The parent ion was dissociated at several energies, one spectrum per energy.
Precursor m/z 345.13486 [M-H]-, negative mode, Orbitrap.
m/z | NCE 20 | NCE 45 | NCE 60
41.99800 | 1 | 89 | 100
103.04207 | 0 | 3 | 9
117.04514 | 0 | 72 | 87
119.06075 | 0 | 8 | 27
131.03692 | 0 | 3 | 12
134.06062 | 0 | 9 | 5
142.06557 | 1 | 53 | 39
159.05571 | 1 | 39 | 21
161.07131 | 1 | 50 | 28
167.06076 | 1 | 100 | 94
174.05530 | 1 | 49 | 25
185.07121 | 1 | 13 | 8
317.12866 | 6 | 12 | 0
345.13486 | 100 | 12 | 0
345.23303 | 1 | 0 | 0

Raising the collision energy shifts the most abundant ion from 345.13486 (C20H17N4O2-) to 41.99800 (CNO-).
Proposed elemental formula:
C20H18N4O2
Give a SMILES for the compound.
CC(=O)Nc1ccc(C=NNC(=O)c2cc3ccccc3nc2C)cc1
